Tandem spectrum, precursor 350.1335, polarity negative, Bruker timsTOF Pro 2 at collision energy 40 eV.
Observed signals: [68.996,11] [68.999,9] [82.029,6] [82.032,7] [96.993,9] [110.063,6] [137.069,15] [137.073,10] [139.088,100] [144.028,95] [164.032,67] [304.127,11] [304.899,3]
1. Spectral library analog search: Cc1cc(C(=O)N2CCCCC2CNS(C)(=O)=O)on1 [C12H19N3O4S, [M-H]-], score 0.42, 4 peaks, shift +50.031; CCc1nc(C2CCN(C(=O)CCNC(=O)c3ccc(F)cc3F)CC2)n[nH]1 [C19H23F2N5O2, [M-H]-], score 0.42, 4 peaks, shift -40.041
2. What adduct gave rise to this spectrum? [M+HCOO]-
3. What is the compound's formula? C13H18F3N3O2
4. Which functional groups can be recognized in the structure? lactam; urea; piperazine; trifluoromethyl
5. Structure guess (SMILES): O=C(NC(C1CC1)C(F)(F)F)N1CCN2C(=O)CCC2C1
